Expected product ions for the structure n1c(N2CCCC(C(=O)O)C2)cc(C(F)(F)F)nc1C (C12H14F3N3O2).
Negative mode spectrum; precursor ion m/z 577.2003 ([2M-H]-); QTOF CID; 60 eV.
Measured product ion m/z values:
Large (>30%) at m/z 244.107.
Medium (5-30%) at m/z 176.044,189.052.
